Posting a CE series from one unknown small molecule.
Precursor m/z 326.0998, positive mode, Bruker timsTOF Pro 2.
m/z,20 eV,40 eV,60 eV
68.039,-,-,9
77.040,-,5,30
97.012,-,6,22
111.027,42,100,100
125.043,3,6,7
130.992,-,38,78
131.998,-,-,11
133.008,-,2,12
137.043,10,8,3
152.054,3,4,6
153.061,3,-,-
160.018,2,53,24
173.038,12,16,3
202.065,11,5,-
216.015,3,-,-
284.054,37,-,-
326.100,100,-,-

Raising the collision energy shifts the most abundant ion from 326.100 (C14H20N3O2S2+) to 111.027 (C6H7S+).
- Ion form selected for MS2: [M+H]+
- Assign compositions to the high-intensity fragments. 284.054 C11H14N3O2S2+; 202.065 C7H12N3O2S+; 133.008 C3H5N2O2S+; 130.992 C3H3N2O2S+; 111.027 C6H7S+; 97.012 C5H5S+
- Based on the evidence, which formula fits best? C14H19N3O2S2
- Assigned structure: c1csc2c1C(C)N(S(=O)(=O)c1cnn(C(C)C)c1)CC2
